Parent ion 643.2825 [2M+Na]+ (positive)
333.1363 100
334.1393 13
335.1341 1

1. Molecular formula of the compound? C14H22N4O2S
2. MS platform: Bruker timsTOF Pro 2
3. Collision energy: 40 eV
4. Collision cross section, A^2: 248.0
